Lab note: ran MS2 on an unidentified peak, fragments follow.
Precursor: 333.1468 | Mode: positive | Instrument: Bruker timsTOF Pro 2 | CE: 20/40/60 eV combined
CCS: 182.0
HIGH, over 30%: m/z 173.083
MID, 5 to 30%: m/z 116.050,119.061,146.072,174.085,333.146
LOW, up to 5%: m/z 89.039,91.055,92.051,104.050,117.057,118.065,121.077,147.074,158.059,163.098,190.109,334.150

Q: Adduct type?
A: [M+H]+
Q: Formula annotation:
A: C18H16N6O
Q: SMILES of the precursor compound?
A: Cc1ccc(CNC(=O)Cc2ccc(C#N)cc2)c(-n2cncn2)n1
